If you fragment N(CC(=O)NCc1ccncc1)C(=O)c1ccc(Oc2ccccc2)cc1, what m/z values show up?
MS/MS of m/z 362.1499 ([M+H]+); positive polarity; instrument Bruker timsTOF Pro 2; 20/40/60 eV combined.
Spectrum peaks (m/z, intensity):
strong (>30%): 197.060 [C13H9O2+]
medium (5-30%): 109.076 [C6H9N2+] 115.055 141.070 [C11H9+] 362.151 [C21H20N3O3+]
weak (<5%): 169.065 [C12H9O+] 254.081 [C15H12NO3+]
